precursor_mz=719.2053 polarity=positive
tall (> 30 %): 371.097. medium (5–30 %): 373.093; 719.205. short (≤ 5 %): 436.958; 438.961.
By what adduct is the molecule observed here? [2M+Na]+. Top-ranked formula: C16H20N4OS2. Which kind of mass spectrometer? Bruker timsTOF Pro 2. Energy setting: 20 eV. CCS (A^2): 255.4.
